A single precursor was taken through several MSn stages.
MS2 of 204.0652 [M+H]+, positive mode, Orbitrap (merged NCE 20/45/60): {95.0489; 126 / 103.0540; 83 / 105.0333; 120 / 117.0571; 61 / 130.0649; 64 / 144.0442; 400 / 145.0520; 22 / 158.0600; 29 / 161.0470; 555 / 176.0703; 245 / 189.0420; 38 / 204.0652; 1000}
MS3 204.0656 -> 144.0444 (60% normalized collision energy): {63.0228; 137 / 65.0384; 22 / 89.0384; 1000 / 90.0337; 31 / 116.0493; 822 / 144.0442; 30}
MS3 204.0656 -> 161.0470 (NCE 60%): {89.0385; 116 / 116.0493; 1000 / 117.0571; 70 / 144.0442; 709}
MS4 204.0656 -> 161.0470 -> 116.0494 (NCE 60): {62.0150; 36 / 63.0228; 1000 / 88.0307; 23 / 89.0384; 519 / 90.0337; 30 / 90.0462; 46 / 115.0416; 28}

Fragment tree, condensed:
C11H10NO3+ -(C2H4O2)-> C9H6NO+
C11H10NO3+ -(C2H3O)-> C9H7NO2+ -(CHO2)-> C8H6N+
Formula	C11H9NO3
Smiles	c1(CC(=O)O)cc(-c2ccccc2)on1
